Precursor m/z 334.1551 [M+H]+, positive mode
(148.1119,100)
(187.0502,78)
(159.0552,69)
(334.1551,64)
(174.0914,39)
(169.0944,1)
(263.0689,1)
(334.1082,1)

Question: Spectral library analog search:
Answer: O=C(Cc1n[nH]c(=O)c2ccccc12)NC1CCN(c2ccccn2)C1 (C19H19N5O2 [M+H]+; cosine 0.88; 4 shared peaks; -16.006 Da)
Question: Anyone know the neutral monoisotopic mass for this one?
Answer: 333.1477
Question: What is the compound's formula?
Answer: C20H19N3O2
Question: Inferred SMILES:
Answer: CC1Cc2ccccc2N(C(=O)Cc2n[nH]c(=O)c3ccccc23)C1
Question: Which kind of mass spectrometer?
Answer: Orbitrap ID-X
Question: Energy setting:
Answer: NCE 20%
